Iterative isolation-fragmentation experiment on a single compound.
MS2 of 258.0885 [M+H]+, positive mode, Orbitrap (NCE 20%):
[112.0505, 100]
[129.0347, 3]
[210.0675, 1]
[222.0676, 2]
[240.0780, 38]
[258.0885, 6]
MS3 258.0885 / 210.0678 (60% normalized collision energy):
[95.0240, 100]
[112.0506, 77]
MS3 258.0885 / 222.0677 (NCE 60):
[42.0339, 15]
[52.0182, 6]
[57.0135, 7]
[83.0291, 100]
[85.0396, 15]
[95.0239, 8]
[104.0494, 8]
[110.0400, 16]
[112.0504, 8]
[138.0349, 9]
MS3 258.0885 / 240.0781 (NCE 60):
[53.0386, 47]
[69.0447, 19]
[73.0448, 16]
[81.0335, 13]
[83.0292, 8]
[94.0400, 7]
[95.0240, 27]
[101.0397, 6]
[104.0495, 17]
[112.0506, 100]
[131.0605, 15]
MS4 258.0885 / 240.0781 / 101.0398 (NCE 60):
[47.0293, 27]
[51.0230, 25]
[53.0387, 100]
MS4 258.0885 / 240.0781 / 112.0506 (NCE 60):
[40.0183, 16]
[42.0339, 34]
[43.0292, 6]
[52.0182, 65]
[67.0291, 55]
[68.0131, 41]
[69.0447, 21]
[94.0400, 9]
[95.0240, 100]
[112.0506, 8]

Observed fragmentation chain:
C10H13FN3O4+, minus CH4O2 gives C9H9FN3O2+
C10H13FN3O4+, minus H4O2 gives C10H9FN3O2+
C10H13FN3O4+, minus H2O gives C10H11FN3O3+, minus C5H5N3O2 gives C5H6FO+
C10H13FN3O4+, minus H2O gives C10H11FN3O3+, minus C6H5FO2 gives C4H6N3O+
Formula: C10H12FN3O4
Class: Nucleosides, nucleotides, and analogues > Nucleoside and nucleotide analogues > Cyclopentyl nucleosides
Smiles: Nc1ccn(C2C(F)=C(CO)C(O)C2O)c(=O)n1
